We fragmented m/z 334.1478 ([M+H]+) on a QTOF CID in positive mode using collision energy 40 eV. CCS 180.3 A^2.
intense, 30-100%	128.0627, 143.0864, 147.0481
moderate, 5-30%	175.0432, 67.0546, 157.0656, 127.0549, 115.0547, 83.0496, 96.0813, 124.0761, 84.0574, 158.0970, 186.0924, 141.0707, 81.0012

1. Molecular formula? C18H23NO3S
2. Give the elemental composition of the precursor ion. C18H24NO3S+
3. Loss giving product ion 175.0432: C11H13N
4. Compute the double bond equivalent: 8
5. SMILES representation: O=S(C)(=O)CC1(CC(=O)N2CC=C(c3ccccc3)CC2)CC1
6. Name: 2-[1-(methanesulfonylmethyl)cyclopropyl]-1-(4-phenyl-1,2,3,6-tetrahydropyridin-1-yl)ethan-1-one
